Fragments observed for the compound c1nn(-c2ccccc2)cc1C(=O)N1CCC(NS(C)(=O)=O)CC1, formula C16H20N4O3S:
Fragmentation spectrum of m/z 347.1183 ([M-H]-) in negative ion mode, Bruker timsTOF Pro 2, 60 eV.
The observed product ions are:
mid-size peaks (5-30%): 143.0614 [C9H7N2-],162.0468 [C5H10N2O2S-]
big peaks (30-100%): 63.9630 [O2S-],78.9735 [HNO2S-],78.9860 [CH3O2S-],93.9972 [CH4NO2S-],120.0128 [C3H6NO2S-],177.0707
Collision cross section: 183.7
